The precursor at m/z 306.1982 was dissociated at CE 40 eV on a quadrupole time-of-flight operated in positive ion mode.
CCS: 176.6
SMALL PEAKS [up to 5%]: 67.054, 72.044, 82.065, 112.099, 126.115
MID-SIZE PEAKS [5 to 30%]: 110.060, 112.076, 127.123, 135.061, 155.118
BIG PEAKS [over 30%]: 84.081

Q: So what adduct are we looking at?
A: [M+H]+
Q: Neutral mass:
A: 305.1903
Q: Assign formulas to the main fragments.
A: 155.118 C8H15N2O+, 135.061 C9H8F+, 127.123 C7H15N2+, 112.076 C6H10NO+, 84.081 C5H10N+
Q: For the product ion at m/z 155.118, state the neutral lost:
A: C9H10FN
Q: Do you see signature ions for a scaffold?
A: 84.081 = tetrahydropyridinium (piperidine type)
Q: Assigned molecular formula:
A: C17H24FN3O
Q: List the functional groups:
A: tertiary amine; urea; benzene ring; piperidine; aryl fluoride
Q: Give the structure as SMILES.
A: CN(C)C1CCCN(C(=O)NC2CC2c2ccc(F)cc2)C1
Q: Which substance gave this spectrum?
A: 3-(dimethylamino)-N-[2-(4-fluorophenyl)cyclopropyl]piperidine-1-carboxamide
